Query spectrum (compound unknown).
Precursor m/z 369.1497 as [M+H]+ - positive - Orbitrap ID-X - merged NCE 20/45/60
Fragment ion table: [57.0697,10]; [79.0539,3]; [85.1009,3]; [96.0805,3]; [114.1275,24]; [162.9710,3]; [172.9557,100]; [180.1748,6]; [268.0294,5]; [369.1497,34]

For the [M+H]+ case the neutral comes to 369.1497 - 1.0073 = 368.1424 Da.
At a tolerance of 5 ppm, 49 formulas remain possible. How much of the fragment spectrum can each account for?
C19H26Cl2N2O +0.6 ppm, 100%
C14H23ClF2N4O3 -0.7 ppm, 100%
C18H26ClN2O2P +1.0 ppm, 100%
Rather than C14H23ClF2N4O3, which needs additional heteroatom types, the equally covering C19H26Cl2N2O is selected (+0.6 ppm, RDBE 7).
Annotated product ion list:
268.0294 C13H12Cl2NO+, loss of C6H15N
180.1748 C12H22N+, loss of C7H5Cl2NO
172.9557 C7H3Cl2O+, loss of C12H24N2
114.1275 C7H16N+, loss of C12H11Cl2NO
79.0539 C6H7+, loss of C13H20Cl2N2O
57.0697 C4H9+, loss of C15H18Cl2N2O; butyl cation
Here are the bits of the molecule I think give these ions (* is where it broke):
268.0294 *CC1C(C*)C1CNC(=O)c1cc(Cl)cc(Cl)c1
180.1748 *CC1C2CN(CCC(C)(C)C)CC12
172.9557 *C(=O)c1cc(Cl)cc(Cl)c1
57.0697 *C(C)(C)C
Pretty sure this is CC(C)(C)CCN1CC2C(CNC(=O)c3cc(Cl)cc(Cl)c3)C2C1 - formula checks out as C19H26Cl2N2O.
Q: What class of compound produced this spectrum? Benzenoids > Benzene and substituted derivatives > Benzoic acids and derivatives
